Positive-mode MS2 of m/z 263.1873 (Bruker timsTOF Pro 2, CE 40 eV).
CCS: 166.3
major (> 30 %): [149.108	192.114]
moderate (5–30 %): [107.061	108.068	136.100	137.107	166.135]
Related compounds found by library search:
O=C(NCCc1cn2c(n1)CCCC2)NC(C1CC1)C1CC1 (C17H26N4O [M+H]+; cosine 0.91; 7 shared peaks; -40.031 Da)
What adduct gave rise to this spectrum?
[M+H]+
Formulas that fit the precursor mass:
C14H22N4O (+2.5 ppm), C13H27ClN2O (-4.5 ppm), C13H26O5 (+7.6 ppm); 7 CHNOPSFCl formulas within 10 ppm
Best-fit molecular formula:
C14H22N4O
What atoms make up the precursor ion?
C14H23N4O+
How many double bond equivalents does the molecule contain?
6
Canonical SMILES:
O=C(NCCc1cn2c(n1)CCCC2)NCC1CC1
